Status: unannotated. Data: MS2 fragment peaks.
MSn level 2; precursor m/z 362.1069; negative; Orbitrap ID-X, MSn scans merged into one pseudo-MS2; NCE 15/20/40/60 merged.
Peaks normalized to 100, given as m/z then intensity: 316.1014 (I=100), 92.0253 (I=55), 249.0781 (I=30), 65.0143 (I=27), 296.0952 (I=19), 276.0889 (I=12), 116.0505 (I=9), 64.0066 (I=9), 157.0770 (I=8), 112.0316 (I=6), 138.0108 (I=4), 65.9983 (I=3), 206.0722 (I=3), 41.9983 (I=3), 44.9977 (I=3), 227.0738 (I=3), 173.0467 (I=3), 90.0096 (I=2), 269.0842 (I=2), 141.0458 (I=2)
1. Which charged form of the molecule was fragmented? [M+HCOO]-
2. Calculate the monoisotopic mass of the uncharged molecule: 317.1088
3. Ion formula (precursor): C16H14F2N5O3-
4. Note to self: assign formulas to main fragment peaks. 316.1014 C15H12F2N5O-; 296.0952 C15H11FN5O-; 276.0889 C15H10N5O-; 249.0781 C14H9N4O-; 157.0770 C10H9N2-; 92.0253 C4H2N3-; 65.0143 C3HN2-; 64.0066 C3N2-
5. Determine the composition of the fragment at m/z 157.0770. C10H9N2-
6. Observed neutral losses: CH2O2 (formic acid from the adduct) to 316.1014
7. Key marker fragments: 41.9983 = cyanate
8. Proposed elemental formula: C15H13F2N5O
9. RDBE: 11
10. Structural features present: amide, benzene ring, pyrazole
11. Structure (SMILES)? Cc1nn(-c2ccccc2)cc1C(=O)Nc1cnn(C(F)F)c1
